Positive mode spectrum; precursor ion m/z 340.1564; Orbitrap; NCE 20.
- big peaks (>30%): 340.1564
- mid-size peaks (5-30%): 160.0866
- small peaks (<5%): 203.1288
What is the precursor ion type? [M+H]+. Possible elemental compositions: C10H22FN7O3S (+0.7 ppm), C18H18FN5O (-1.2 ppm), C12H26ClN5O2S (-1.3 ppm), C10H20ClF2N9 (-2.1 ppm), C15H19F2N5O2 (-4.6 ppm); 20 CHNOPSFCl formulas within 5 ppm. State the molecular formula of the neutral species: C18H18FN5O. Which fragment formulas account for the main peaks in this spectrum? 160.0866 C9H10N3+. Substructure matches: benzene ring, pyrrolidine, pyrimidine, aryl fluoride. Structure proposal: c12cc(F)ccc1nc(N1CC3CN(c4nccc(C)n4)CC3C1)o2.
